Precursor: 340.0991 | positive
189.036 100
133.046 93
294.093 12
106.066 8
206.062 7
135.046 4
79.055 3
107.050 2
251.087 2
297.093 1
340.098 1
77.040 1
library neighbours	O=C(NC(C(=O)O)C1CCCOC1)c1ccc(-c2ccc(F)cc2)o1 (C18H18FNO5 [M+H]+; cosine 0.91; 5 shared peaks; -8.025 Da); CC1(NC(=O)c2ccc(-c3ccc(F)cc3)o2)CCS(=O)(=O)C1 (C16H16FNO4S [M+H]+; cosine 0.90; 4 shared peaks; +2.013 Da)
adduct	[M+H]+
formula	C19H14FNO4
fragments	294.093 C18H13FNO2+; 189.036 C11H6FO2+; 133.046 C9H6F+
rdbe	13
groups	carboxylic acid, amide, benzene ring, furan, aryl fluoride
smiles	O=C(NC(C(=O)O)c1ccccc1)c1ccc(-c2ccc(F)cc2)o1
instrument	Bruker timsTOF Pro 2
collision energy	stepped 20/40/60 eV
ccs	179.8
